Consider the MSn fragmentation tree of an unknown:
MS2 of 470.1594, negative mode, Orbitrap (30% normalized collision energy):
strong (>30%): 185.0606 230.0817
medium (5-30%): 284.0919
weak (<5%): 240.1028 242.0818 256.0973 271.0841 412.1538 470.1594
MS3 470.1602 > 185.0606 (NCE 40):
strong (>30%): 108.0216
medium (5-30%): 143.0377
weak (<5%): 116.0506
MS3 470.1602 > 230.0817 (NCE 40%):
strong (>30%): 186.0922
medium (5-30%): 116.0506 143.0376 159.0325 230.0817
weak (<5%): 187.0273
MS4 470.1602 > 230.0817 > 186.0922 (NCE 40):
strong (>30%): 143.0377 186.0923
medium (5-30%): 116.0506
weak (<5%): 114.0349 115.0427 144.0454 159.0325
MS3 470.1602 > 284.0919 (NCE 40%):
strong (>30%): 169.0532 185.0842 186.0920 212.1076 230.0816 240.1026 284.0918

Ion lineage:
C28H24NO6- -(C16H15NO4)-> C12H9O2-
C28H24NO6- -(C15H12O3)-> C13H12NO3- -(CO2)-> C12H12NO-
C28H24NO6- -(C12H10O2)-> C16H14NO4-
- Adduct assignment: [M-H]-
- What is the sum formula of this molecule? C28H25NO6
- Output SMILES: n1(CC(=O)COc2ccc(Oc3ccccc3)cc2)cc(C(=O)C(C)C)c2cc(C(=O)O)ccc21
